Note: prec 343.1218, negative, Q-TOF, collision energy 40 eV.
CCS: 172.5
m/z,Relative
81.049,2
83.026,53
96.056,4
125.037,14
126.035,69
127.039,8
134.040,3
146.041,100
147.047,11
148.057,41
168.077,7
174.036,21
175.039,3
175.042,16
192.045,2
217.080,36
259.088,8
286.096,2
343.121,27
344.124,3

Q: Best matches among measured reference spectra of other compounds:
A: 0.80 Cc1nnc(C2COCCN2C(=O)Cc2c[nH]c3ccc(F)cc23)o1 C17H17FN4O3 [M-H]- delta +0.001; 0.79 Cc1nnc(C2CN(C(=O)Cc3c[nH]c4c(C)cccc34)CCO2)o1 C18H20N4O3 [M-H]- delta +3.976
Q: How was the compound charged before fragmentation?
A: [M-H]-
Q: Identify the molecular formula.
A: C17H17FN4O3
Q: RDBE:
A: 11
Q: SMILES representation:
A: Cc1nnc(C2CN(C(=O)Cc3c[nH]c4ccc(F)cc34)CCO2)o1
